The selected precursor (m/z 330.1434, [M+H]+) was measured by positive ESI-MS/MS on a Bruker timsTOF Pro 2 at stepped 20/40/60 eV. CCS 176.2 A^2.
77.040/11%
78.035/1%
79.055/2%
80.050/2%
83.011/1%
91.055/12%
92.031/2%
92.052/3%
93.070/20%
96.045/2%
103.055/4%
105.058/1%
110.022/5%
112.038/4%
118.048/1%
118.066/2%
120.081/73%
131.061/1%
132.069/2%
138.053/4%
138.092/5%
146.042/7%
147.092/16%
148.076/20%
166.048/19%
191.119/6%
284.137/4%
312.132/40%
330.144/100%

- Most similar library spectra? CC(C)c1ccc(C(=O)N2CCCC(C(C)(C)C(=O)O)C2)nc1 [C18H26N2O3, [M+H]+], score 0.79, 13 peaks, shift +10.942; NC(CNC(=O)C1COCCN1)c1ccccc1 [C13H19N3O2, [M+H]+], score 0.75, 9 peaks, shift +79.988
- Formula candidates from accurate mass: C12H28ClN3OS2 (-0.3 ppm), C13H23F3NO3P (-1.9 ppm), C15H18F3N3O2 (+3.1 ppm); 48 CHNOPSFCl formulas within 10 ppm
- Neutral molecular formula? C15H18F3N3O2
- Connectivity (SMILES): CC(C)c1ccc(C(=O)NC2CCN(CC(F)(F)F)C2=O)nc1
